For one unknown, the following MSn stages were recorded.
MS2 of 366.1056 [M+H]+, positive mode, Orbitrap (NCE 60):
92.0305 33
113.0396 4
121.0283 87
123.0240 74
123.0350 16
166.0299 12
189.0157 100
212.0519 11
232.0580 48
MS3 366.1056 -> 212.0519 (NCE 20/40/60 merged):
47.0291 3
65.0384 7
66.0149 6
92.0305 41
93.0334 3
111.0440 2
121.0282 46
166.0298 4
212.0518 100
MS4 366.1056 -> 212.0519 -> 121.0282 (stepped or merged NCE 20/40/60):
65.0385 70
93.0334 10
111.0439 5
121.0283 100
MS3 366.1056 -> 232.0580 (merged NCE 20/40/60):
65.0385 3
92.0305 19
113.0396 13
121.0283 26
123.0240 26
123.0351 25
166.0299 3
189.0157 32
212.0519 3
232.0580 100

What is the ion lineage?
C17H15F3N3O3+ -(C7H7FN2O)-> C10H8F2NO2+ -(C3H3F2N)-> C7H5O2+
C17H15F3N3O3+ -(C7H6N2O)-> C10H9F3NO2+
1. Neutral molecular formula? C17H14F3N3O3
2. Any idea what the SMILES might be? O=C(NCCn1cc(-c2ccco2)cn1)c1ccccc1OC(F)(F)F
